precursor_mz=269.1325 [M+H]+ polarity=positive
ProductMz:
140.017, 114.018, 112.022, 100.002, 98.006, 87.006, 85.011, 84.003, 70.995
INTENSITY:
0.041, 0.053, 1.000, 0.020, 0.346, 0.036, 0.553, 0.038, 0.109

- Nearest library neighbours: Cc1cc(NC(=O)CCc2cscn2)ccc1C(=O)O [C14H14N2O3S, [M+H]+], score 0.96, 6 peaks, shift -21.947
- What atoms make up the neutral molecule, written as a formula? C13H20N2O2S
- Which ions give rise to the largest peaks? 140.017 C6H6NOS+, 112.022 C5H6NS+, 98.006 C4H4NS+
- Which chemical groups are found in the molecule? amide, thiazole
- Propose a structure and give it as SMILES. N(C(=O)CCc1cscn1)C1CC(OC(C)C)C1
- Can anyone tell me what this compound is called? N-[(1s,3s)-3-(propan-2-yloxy)cyclobutyl]-3-(1,3-thiazol-4-yl)propanamide
- Instrument: Bruker timsTOF Pro 2
- Collision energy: 60 eV
- Collision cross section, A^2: 167.0
